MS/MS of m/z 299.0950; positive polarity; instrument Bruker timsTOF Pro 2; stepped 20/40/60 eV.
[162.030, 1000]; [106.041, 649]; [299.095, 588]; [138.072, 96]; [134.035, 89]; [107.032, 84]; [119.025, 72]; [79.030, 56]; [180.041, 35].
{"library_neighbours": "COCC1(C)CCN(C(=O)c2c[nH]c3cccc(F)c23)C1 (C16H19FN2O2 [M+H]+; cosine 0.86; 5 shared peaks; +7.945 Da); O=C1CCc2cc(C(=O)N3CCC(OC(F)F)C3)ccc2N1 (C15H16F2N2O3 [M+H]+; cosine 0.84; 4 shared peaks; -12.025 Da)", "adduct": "[M+H]+", "candidate_formulas": "C10H14F4N4S (+0.6 ppm), C15H11FN4O2 (+3.8 ppm), C9H13F3N4O4 (-3.9 ppm), C6H14F4N4O5 (-7.7 ppm); 48 CHNOPSFCl formulas within 10 ppm", "formula": "C15H11FN4O2", "fragments": "162.030 C7H4N3O2+; 138.072 C8H9FN+; 119.025 C6H3N2O+", "smiles": "O=C(c1ccnc2[nH]c(O)nc12)N1CCc2cccc(F)c21"}
